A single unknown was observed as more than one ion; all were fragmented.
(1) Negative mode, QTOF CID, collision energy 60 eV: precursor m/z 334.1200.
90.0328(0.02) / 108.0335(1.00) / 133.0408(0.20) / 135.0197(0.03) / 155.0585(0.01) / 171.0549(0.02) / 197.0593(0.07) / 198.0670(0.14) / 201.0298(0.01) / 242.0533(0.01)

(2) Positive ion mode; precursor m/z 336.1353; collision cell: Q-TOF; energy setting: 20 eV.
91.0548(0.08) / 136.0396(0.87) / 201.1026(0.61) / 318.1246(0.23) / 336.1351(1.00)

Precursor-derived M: 335.1273 from 334.1200 as [M-H]-; 335.1280 from 336.1353 as [M+H]+.
Elemental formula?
C19H17N3O3
Major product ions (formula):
from the [M+H]+ precursor, 318.1246 C19H16N3O2+, 201.1026 C12H13N2O+, 136.0396 C7H6NO2+, 91.0548 C7H7+
Can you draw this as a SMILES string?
Cc1ccc(C(=O)Nc2cccn(Cc3ccccc3)c2=O)c(=O)[nH]1
